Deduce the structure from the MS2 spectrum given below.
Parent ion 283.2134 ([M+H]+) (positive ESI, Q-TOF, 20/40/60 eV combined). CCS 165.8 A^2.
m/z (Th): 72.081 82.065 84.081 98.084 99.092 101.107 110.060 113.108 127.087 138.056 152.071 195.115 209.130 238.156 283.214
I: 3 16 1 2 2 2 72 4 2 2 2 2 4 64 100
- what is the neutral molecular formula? C14H26N4O2
- Substructures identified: amide, lactam, secondary amine, tertiary amine, piperazine
- Annotated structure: CC1CN(C(=O)C2CC(=O)N(CCN(C)C)C2)CCN1
